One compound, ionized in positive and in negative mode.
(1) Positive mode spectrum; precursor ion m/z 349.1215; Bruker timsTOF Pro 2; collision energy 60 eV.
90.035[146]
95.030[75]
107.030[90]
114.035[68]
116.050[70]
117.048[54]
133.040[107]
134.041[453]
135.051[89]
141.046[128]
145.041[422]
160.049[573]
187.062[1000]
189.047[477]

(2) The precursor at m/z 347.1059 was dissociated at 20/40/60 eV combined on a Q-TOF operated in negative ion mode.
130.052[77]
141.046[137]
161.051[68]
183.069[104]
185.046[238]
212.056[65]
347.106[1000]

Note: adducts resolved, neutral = 348.1142 from 349.1215 as [M+H]+; 348.1132 from 347.1059 as [M-H]-.
{"formula": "C18H13FN6O", "fragments": "from the [M+H]+ precursor, 189.047 C10H6FN2O+; 187.062 C9H7N4O+; 95.030 C6H4F+", "smiles": "c1nnc(-c2ccc(NC(=O)c3ccn(-c4ccccc4F)n3)cc2)[nH]1"}
